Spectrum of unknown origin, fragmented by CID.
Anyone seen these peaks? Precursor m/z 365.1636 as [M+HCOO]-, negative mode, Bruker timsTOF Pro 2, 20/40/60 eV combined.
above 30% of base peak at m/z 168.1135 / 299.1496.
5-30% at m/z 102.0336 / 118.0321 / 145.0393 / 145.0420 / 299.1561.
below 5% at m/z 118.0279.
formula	C16H21FN4O2
smiles	COCCN1CCC(NC(=O)NCc2cc(C#N)ccc2F)C1
